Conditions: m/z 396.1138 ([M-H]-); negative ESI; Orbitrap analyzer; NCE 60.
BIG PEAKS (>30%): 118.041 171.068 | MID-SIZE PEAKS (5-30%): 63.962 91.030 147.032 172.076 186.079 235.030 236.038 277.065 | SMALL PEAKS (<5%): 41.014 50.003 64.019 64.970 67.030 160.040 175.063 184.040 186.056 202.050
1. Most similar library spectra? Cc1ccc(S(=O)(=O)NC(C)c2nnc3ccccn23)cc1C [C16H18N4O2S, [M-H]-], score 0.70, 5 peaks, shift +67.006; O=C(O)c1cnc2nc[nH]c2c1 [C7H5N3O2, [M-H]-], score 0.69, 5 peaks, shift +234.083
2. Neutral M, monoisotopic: 397.1209
3. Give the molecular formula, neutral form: C19H19N5O3S
4. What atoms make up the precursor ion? C19H18N5O3S-
5. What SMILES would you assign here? CC(NS(=O)(=O)c1cc2c3c(c1)CC(=O)N3CCC2)c1nnc2ccccn12
